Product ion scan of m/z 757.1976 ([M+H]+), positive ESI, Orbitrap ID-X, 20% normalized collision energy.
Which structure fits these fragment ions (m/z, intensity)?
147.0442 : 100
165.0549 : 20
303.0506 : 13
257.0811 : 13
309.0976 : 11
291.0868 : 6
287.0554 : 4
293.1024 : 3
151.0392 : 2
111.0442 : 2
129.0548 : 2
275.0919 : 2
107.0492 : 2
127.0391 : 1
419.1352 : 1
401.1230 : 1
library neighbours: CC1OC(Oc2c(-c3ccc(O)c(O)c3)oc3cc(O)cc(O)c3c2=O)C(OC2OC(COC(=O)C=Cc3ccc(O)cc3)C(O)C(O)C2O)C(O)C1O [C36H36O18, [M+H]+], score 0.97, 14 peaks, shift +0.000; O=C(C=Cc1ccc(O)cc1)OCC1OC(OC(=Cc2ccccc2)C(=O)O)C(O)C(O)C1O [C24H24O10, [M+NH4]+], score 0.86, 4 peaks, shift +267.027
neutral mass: 756.1902
formula: C36H36O18
fragments: 309.0976 C15H17O7+; 303.0506 C15H11O7+; 257.0811 C15H13O4+; 165.0549 C9H9O3+; 147.0442 C9H7O2+
diagnostic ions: 147.0442 = coumaroyl acylium
smiles: CC1OC(OCC2OC(Oc3c(-c4ccc(O)c(O)c4)oc4cc(O)cc(O)c4c3=O)C(O)C(O)C2OC(=O)C=Cc2ccc(O)cc2)C(O)C(O)C1O
name: Variabiloside E
main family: Rubiaceae
